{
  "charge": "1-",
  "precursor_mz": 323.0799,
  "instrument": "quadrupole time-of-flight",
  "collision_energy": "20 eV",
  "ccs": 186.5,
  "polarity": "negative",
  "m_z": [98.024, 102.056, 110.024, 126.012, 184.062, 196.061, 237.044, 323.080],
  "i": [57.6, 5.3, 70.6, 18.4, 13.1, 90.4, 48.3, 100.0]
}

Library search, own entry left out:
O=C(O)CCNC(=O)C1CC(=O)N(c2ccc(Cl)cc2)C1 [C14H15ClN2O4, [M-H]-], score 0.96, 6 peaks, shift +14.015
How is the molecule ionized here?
[M-H]-
Computed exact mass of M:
324.0877
Which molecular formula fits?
C15H17ClN2O4
Note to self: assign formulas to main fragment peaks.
196.061 C9H10NO4-; 110.024 C5H4NO2-; 98.024 C4H4NO2-
Elucidated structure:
C1(=O)CC(C(=O)NCC(C)C(=O)O)CN1c1ccccc1Cl
